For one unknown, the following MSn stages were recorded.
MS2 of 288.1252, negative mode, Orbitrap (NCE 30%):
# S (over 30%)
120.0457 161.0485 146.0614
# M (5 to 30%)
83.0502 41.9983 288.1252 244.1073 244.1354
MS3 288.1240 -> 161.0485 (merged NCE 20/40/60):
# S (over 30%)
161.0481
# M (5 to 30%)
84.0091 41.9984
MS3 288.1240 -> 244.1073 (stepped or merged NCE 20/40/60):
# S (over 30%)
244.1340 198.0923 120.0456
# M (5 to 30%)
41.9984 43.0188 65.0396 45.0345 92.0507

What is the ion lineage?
C16H18NO4- -(C7H11O2)-> C9H7NO2-
1. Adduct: [M-H]-
2. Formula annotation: C16H19NO4
3. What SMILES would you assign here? OC(=O)c1cccc(C(=O)NC2CC23CC(OCC)C3)c1
